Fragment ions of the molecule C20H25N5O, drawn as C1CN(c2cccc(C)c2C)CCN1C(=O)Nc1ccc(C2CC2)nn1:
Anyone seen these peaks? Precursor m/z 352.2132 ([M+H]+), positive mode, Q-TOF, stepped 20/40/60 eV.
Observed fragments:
162.0670[100] C8H8N3O+;191.1552[88] C12H19N2+;148.1128[16] C10H14N+;133.0893[8] C9H11N+;132.0813[5] C9H10N+;119.0612[5] C7H7N2+
